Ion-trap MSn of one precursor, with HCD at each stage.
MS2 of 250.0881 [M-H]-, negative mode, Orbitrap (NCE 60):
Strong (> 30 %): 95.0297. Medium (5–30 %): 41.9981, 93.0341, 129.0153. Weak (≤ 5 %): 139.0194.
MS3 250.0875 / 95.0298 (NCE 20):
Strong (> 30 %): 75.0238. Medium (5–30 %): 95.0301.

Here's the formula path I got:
C13H13FNO3-, minus C7H9NO3 gives C6H4F-
1. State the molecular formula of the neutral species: C13H14FNO3
2. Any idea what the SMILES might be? O=C(O)C1CCCN(C(=O)c2ccc(F)cc2)C1
